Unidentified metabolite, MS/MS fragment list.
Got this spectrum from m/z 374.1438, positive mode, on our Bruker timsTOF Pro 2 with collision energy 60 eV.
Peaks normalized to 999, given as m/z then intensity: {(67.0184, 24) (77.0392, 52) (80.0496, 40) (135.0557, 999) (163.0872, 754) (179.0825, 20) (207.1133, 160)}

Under [M+H]+, neutral M equals 374.1438 - 1.0073 = 373.1365 Da.
Of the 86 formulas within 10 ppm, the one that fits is C15H18F3N5O3 (+0.9 ppm, RDBE 8).
Product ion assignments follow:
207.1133 C11H15N2O2+, loss of C4H4F3N3O
135.0557 C7H7N2O+, loss of C8H12F3N3O2
Everything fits CCn1nc(C(=O)NCc2nc(C(F)(F)F)no2)c2c1C(C)OC(C)C2, a C15H18F3N5O3 molecule.
